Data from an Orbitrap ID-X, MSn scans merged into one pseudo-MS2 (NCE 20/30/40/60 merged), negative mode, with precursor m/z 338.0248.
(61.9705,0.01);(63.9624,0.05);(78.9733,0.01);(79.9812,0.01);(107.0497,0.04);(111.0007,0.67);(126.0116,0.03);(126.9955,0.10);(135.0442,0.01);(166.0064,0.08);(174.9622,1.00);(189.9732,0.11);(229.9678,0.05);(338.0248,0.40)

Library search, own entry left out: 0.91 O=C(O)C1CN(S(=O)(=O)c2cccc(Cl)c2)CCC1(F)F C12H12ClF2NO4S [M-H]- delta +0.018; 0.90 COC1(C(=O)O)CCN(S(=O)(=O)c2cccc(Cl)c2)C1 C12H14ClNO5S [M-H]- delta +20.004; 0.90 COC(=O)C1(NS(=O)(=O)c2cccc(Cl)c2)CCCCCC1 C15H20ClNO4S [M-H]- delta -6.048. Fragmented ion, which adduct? [M-H]-. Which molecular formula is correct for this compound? C15H14ClNO4S. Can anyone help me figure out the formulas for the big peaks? 189.9732 C6H5ClNO2S-; 174.9622 C6H4ClO2S-; 111.0007 C6H4Cl-. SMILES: O=C(CNS(=O)(=O)c1ccc(Cl)cc1)OCc1ccccc1. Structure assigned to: benzyl {[(4-chlorophenyl)sulfonyl]amino}acetate.
